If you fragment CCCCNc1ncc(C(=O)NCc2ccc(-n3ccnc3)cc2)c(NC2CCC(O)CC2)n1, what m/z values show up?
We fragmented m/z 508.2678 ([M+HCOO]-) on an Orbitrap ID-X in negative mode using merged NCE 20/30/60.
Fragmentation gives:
462.2608: 100% [C25H32N7O2-], 165.1141: 33% [C8H13N4-], 97.0767: 10%, 109.0516: 5%, 191.1300: 5% [C10H15N4-], 67.0297: 3% [C3H3N2-], 347.1613: 3% [C19H19N6O-], 143.0614: 3% [C9H7N2-]
